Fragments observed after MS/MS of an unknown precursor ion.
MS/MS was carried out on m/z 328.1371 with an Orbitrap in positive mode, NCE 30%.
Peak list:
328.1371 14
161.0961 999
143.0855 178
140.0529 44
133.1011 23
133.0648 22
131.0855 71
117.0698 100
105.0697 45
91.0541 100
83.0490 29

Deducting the [M+H-H2O]+ adduct from the precursor gives 328.1371 + 17.0033 = 345.1404 Da.
Mass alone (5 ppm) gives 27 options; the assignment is C19H23NO3S, error +1.5 ppm, RDBE 9.
Key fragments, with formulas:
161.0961 C11H13O+, loss of C8H9NOS
143.0855 C11H11+, loss of C8H11NO2S
131.0855 C10H11+, loss of C9H11NO2S
117.0698 C9H9+, loss of C10H13NO2S
91.0541 C7H7+, loss of C12H15NO2S
Rough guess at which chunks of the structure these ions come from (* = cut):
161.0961 *C1(c2ccccc2)CCOCC1
Match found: C19H23NO3S / CC(O)(CNC(=O)C1(c2ccccc2)CCOCC1)c1cccs1
